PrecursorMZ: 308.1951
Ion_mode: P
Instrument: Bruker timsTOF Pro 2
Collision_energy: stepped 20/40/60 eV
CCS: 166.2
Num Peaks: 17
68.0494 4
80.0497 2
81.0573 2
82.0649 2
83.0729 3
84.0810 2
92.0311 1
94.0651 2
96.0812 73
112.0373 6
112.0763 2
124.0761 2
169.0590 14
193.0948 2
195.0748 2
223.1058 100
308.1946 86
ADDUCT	[M+H]+
DIAGNOSTIC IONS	84.0810 = tetrahydropyridinium (piperidine type)
FORMULA	C14H24F3N3O
RDBE	3
GROUPS	amide; tertiary amine; piperidine; trifluoromethyl
SMILES	C1CCCN(C2CCCN(CC(=O)NCC(F)(F)F)C2)C1
